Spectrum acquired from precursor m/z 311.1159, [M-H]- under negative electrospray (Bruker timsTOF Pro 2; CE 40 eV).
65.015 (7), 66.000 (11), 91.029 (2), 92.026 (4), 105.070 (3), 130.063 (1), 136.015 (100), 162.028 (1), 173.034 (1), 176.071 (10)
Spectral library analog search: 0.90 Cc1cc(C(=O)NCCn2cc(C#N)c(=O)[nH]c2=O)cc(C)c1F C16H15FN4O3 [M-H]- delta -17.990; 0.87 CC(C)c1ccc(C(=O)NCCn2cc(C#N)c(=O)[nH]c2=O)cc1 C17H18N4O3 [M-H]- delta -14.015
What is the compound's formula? C16H16N4O3
Fragmentation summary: 136.015 C5H2N3O2-, 92.026 C4H2N3-, 65.015 C3HN2-
Double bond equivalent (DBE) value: 11
Structure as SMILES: c1c(C(=O)NCCn2cc(C#N)c(=O)[nH]c2=O)ccc(C)c1C
